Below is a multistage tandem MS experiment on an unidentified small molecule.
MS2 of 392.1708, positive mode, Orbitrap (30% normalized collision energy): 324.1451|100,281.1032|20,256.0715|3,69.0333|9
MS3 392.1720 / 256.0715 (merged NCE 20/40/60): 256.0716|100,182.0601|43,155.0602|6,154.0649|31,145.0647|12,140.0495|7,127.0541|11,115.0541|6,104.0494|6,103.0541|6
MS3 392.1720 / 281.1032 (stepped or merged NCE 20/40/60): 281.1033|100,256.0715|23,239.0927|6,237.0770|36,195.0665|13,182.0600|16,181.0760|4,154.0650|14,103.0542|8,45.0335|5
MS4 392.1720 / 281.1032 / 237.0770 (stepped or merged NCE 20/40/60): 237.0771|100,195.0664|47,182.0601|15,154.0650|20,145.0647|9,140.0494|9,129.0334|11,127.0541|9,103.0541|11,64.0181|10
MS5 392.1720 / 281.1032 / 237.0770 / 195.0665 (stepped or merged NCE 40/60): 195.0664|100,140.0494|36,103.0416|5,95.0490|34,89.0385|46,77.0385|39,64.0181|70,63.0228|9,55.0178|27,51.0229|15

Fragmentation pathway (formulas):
C21H22N5O3+, minus C6H9NO gives C15H13N4O2+, minus C2H4O gives C13H9N4O+, minus C2H2O gives C11H7N4+
Adduct: [M+H]+
Formula: C21H21N5O3
Name: 2-(4-cyclopropanecarbonylpiperazine-1-carbonyl)-5-phenyl-4H,7H-pyrazolo[1,5-a]pyrimidin-7-one
Smiles: O=C(c1cc2nc(-c3ccccc3)cc(=O)n2[nH]1)N1CCN(C(=O)C2CC2)CC1
